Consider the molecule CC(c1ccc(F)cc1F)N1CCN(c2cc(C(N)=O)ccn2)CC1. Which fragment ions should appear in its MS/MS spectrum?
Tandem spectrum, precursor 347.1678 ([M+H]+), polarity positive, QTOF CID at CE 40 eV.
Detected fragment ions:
**>30%** 164.0827, 141.0519
**5-30%** 207.1247, 121.0456, 101.0394
**<5%** 190.0982
